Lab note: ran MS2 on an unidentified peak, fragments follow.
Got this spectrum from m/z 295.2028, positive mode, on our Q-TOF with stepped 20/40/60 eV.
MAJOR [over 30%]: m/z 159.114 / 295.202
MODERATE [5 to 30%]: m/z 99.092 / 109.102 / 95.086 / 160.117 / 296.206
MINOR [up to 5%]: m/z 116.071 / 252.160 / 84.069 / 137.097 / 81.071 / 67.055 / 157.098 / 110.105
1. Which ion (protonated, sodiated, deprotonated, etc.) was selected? [M+H]+
2. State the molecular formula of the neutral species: C16H26N2O3
3. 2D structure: COC(=O)CN1CCN(C(=O)CC2CC3CCC2C3)CC1
